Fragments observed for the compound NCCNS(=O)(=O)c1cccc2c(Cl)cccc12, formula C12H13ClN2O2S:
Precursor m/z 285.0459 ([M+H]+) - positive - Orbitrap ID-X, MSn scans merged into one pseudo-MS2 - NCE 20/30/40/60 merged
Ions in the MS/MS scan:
> 126.0464=1.00 C10H6+
> 174.0136=0.60
> 144.0570=0.56
> 189.0216=0.53
> 179.0260=0.52
> 115.0542=0.50
> 268.0197=0.30 C12H11ClNO2S+
> 44.0495=0.30 C2H6N+
> 224.9775=0.25 C10H6ClO2S+
> 285.0466=0.25 C12H14ClN2O2S+
> 102.0464=0.21
> 116.0620=0.20
> 208.9826=0.20 C10H6ClOS+
> 123.0223=0.16 C2H7N2O2S+
> 161.0154=0.15 C10H6Cl+
> 177.0104=0.11
